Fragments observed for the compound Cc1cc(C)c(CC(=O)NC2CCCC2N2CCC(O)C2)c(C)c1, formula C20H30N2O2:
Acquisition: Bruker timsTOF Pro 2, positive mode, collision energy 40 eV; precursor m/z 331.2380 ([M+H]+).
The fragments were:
{m=84.0812;h=25, m=133.1017;h=100, m=154.1226;h=5, m=178.1230;h=15, m=244.1700;h=22}
Collision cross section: 185.4
